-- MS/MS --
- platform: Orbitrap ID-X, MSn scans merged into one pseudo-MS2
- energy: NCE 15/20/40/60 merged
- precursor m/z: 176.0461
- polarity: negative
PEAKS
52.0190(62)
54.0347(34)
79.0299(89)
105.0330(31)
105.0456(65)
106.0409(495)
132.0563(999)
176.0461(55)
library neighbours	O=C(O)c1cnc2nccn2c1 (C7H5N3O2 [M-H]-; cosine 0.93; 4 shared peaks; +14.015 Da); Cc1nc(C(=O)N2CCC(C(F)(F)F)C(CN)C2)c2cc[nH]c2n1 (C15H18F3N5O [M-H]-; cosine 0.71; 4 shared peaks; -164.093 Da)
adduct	[M-H]-
formula	C8H7N3O2
neutral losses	CO2 (carbon dioxide) to 132.0563
groups	carboxylic acid; imidazole; pyrimidine
smiles	Cc1nc2ncccn2c1C(=O)O
